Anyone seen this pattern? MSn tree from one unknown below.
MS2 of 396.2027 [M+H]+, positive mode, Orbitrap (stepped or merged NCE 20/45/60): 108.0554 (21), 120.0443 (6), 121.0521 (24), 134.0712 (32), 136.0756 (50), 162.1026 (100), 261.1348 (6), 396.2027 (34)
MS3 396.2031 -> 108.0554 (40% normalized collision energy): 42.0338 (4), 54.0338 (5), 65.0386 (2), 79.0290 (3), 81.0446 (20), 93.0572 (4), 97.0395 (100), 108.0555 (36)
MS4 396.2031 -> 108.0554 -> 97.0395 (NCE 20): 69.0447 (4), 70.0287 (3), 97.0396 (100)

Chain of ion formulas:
C21H26N5O3+ -(C16H20N2O3)-> C5H6N3+
- Which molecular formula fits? C21H25N5O3
- Proposed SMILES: O=C1CC(C(=O)NC2CCCN(c3ncccn3)C2)CN1c1ccccc1OC
